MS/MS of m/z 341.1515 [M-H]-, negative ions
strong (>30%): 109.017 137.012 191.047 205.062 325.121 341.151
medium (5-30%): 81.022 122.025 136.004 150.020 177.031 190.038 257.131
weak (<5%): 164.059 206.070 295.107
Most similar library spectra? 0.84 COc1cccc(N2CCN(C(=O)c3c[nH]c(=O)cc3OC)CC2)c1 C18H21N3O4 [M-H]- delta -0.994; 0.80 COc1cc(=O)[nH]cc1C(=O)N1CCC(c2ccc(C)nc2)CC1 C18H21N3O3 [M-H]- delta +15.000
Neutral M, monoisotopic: 342.1580
Formula: C19H22N2O4
For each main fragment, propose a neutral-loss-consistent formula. 325.121 C18H17N2O4-, 257.131 C15H17N2O2-, 205.062 C10H9N2O3-, 191.047 C9H7N2O3-, 109.017 C5H3NO2-
Functional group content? amide, methoxy, benzene ring, pyridine, piperidine
SMILES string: COc1cccc(C2CCN(C(=O)c3c[nH]c(=O)cc3OC)CC2)c1
MS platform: Bruker timsTOF Pro 2
Which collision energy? 40 eV
CCS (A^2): 195.1
